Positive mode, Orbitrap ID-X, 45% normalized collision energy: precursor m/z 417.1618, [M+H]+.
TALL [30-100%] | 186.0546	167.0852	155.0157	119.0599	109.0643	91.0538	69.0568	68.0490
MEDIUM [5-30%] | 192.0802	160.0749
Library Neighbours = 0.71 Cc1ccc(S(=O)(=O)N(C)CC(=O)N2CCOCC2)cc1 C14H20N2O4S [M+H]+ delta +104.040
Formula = C25H24N2O2S
Fragments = 167.0852 C13H11+, 91.0538 C7H7+, 69.0568 C4H7N+
Rdbe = 15
Smiles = Cc1ccc(S(=O)(=O)N2CCC(C(C#N)(c3ccccc3)c3ccccc3)C2)cc1
